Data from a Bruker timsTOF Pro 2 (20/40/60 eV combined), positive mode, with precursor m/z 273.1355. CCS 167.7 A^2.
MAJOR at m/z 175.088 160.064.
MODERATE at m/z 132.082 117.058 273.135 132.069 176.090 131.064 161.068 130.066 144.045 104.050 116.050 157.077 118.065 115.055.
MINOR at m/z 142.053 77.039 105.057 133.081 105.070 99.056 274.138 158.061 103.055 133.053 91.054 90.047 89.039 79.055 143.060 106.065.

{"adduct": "[M+H]+", "formula": "C14H16N4O2", "groups": "lactam; aniline nitrogen; benzene ring", "smiles": "CCc1noc(CNc2cccc3c2CCNC3=O)n1", "name": "5-{[(3-ethyl-1,2,4-oxadiazol-5-yl)methyl]amino}-1,2,3,4-tetrahydroisoquinolin-1-one"}
